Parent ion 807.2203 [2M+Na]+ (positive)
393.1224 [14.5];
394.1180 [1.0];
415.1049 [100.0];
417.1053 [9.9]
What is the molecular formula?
C17H20N4O5S
Assign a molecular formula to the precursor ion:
C34H40N8NaO10S2+
Which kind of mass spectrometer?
Bruker timsTOF Pro 2
CE:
stepped 20/40/60 eV
CCS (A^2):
264.4
